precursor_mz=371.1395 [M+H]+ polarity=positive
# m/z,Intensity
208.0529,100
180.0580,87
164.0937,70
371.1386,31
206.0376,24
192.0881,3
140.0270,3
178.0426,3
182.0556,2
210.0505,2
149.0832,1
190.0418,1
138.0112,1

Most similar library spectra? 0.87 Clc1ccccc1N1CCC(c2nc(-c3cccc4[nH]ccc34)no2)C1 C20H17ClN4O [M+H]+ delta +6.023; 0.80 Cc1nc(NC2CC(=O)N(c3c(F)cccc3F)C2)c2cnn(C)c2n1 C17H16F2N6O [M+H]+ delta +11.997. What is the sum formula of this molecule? C18H19ClN6O. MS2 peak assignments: 180.0580 C10H11ClN+; 164.0937 C7H10N5+. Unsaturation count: 12. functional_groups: aniline nitrogen, benzene ring, pyrrolidine, aryl chloride. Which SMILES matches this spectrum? C1(c2nc(-c3cnc(N(C)C)cn3)no2)CCN(c2ccccc2Cl)C1. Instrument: Bruker timsTOF Pro 2. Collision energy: 20 eV. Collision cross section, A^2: 188.3.
